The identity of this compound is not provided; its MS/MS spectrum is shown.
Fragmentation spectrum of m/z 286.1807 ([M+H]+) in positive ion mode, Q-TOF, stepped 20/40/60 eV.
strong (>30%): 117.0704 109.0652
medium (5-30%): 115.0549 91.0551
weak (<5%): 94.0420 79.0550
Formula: C18H23NO2
Smiles: CCc1ccc(CN(CCO)C2CCc3ccccc32)o1
